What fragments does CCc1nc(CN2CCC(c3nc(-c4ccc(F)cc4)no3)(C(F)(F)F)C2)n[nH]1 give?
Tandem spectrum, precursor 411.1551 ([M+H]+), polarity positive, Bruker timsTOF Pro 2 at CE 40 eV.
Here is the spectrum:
strong (>30%): 110.072 137.021 149.052 166.048 275.112 314.092
medium (5-30%): 138.053 146.042 165.046 178.048 207.104 227.111
Ion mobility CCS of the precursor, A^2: 190.4
